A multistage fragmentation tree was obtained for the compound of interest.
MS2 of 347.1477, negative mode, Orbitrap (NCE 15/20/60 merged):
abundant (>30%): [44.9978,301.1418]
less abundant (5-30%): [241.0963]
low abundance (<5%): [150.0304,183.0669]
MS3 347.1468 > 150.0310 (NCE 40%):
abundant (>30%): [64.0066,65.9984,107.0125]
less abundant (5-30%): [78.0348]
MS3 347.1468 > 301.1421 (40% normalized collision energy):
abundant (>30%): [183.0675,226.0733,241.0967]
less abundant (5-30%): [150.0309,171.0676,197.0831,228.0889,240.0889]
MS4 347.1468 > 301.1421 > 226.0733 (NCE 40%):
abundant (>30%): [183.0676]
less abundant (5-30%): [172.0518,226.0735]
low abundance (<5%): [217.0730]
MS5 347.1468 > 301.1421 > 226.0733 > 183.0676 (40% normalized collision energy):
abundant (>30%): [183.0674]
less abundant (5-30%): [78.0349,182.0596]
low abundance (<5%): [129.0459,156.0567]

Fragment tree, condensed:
C15H19N6O4- -(CH2O2)-> C14H17N6O2- -(C3H9NO)-> C11H8N5O- -(CHNO)-> C10H7N4-
Which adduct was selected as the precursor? [M+HCOO]-
Provide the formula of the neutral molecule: C14H18N6O2
Output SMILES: CCn1nccc1CN(CCO)c1ncnc2onc(C)c12
